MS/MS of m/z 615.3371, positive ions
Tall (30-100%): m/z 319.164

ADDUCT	[2M+Na]+
FORMULA	C15H24N2O4
INSTRUMENT	Bruker timsTOF Pro 2
COLLISION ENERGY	40 eV
CCS	239.9
